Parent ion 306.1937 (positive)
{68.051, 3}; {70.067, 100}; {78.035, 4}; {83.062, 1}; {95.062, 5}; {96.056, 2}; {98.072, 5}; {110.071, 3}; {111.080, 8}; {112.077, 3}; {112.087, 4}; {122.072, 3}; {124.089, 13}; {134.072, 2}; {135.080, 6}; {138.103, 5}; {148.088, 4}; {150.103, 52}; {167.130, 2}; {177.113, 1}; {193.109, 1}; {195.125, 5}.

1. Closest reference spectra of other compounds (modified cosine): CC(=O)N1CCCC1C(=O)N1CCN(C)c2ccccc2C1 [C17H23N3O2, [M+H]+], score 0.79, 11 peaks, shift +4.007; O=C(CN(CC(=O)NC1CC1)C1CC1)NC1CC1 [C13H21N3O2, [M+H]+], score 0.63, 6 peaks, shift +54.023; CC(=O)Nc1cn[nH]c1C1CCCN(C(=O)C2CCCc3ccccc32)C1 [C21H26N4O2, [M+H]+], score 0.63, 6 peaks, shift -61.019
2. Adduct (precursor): [M+H]+
3. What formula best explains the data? C15H23N5O2
4. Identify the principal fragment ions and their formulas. 150.103 C8H12N3+; 124.089 C6H10N3+; 70.067 C4H8N+
5. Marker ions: 70.067 = pyrrolinium (proline/pyrrolidine immonium)
6. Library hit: (2S)-1-acetyl-N-{3-ethyl-5H,6H,7H,8H-[1,2,4]triazolo[4,3-a]pyridin-6-yl}pyrrolidine-2-carboxamide
7. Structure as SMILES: CCc1nnc2n1CC(NC(=O)C1CCCN1C(C)=O)CC2
8. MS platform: Bruker timsTOF Pro 2
9. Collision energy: 60 eV
10. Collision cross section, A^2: 168.4
